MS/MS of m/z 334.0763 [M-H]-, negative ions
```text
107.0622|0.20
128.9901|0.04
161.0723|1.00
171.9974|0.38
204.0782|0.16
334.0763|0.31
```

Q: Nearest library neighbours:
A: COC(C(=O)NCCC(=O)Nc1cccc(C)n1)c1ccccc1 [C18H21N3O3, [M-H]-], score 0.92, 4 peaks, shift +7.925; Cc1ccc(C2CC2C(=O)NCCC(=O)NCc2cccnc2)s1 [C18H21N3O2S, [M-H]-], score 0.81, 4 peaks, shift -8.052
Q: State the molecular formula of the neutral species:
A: C16H15ClFN3O2
Q: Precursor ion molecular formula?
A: C16H14ClFN3O2-
Q: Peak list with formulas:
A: 204.0782 C10H10N3O2-; 171.9974 C7H4ClFNO-; 161.0723 C9H9N2O-; 128.9901 C6H3ClF-
Q: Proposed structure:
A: Cc1ccc(NC(=O)CCNC(=O)c2ccc(Cl)cc2F)nc1
Q: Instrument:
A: Bruker timsTOF Pro 2
Q: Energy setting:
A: 20 eV
Q: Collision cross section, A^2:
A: 177.5
